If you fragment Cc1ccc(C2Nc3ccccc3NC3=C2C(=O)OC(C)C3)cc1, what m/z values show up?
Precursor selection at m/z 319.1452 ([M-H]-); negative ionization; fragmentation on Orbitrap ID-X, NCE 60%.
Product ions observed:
<mz>117.045 117.070 130.053 131.061 132.032 133.040 156.068 157.076 169.076 230.096 231.092 232.112 233.107 247.123 257.107</mz>
<relInt>35 181 37 264 33 394 21 999 29 23 44 24 879 24 50</relInt>
<assignment>"C7H5N2-" "" "C8H6N2-" "C8H7N2-" "C7H4N2O-" "C7H5N2O-" "C10H8N2-" "C10H9N2-" "C11H9N2-" "C17H12N-" "C16H11N2-" "C17H14N-" "C16H13N2-" "C17H15N2-" "C18H13N2-"</assignment>
